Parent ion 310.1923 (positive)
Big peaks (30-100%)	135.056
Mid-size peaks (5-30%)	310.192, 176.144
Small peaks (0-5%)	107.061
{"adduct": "[M+H]+", "candidate_formulas": "C16H24FN3O2 (-0.7 ppm), C19H23N3O (+2.9 ppm), C15H29ClFNO2 (-6.7 ppm); 14 CHNOPSFCl formulas within 10 ppm", "formula": "C19H23N3O", "smiles": "Cc1ccc(C2CCCN2C(=O)CCc2ncccn2)cc1C", "name": "1-[2-(3,4-dimethylphenyl)pyrrolidin-1-yl]-3-(pyrimidin-2-yl)propan-1-one", "instrument": "Bruker timsTOF Pro 2", "collision_energy": "20 eV", "ccs": "177.9"}
